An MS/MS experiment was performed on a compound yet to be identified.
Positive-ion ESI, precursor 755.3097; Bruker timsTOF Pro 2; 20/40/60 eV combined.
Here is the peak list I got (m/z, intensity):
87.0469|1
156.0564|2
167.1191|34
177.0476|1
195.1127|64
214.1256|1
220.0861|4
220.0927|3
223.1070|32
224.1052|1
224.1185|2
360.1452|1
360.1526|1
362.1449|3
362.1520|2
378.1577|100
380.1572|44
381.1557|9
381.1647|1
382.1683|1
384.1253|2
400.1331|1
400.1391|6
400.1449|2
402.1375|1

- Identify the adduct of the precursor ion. [2M+H]+
- Neutral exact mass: 377.1506
- The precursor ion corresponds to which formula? C38H49Cl2N6O6+
- Product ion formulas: 378.1577 C19H25ClN3O3+, 195.1127 C10H15N2O2+, 167.1191 C9H15N2O+
- Write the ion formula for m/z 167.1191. C9H15N2O+
- Proposed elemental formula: C19H24ClN3O3
- Sum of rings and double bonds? 9
- Identify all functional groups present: amide; imide; urea; benzene ring; aryl chloride
- Tentative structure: Cc1cc(C)c(NC(=O)CN2C(=O)NC3(CCC(C)CC3)C2=O)c(Cl)c1
